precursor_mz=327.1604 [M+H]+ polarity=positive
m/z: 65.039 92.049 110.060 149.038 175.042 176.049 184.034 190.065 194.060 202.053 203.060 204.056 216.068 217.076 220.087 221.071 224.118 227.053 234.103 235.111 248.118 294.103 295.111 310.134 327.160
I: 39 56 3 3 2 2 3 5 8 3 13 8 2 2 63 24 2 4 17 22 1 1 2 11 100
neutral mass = 326.1531
formula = C21H18N4
groups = benzene ring, pyridine, pyrimidine
smiles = Cc1ccc2nc(NCc3cccnc3)nc(-c3ccccc3)c2c1
instrument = Orbitrap ID-X, MSn scans merged into one pseudo-MS2
collision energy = merged NCE 20/40/45/60
